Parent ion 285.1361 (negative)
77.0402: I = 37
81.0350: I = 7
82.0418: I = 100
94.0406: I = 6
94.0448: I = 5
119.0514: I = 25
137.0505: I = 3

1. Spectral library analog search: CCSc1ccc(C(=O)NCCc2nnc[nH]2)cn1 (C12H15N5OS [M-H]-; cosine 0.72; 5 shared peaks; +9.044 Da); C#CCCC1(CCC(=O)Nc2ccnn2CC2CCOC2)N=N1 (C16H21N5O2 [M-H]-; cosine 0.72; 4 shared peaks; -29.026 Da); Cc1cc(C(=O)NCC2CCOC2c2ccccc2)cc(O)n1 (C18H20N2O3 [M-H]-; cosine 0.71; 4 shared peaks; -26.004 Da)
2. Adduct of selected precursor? [M-H]-
3. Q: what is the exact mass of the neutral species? 286.1430
4. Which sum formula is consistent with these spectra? C15H18N4O2
5. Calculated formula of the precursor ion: C15H17N4O2-
6. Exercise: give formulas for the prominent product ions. 119.0514 C8H7O-; 94.0406 C4H4N3-; 82.0418 C3H4N3-; 81.0350 C5H5O-; 77.0402 C6H5-
7. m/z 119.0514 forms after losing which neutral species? C7H10N4O
8. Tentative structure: O=C(NCCc1ncn[nH]1)C1(c2ccccc2)CCCO1
9. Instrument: Bruker timsTOF Pro 2
10. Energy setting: 60 eV
11. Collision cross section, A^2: 169.6
